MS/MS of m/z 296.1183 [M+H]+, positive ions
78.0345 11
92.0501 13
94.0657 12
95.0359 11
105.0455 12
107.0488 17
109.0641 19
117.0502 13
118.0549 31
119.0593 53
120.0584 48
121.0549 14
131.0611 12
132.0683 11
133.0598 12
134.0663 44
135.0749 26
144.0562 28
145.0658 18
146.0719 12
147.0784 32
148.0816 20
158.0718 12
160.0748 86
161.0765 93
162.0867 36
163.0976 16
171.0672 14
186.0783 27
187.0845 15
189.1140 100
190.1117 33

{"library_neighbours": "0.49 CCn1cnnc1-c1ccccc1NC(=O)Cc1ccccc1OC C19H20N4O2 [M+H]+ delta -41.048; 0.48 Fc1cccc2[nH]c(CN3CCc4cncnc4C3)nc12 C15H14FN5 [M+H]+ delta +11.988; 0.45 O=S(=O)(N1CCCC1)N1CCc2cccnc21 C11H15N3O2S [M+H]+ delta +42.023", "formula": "C12H17N5O2S", "fragments": "189.1140 C10H13N4+, 186.0783 C9H8N5+, 171.0672 C9H7N4+, 163.0976 C8H11N4+, 144.0562 C8H6N3+", "smiles": "CCCc1cc(N2CC(S(C)(=O)=O)C2)n2ncnc2n1", "name": "3-methanesulfonyl-1-{5-propyl-[1,2,4]triazolo[1,5-a]pyrimidin-7-yl}azetidine", "instrument": "Bruker timsTOF Pro 2", "collision_energy": "60 eV", "ccs": "170.8"}
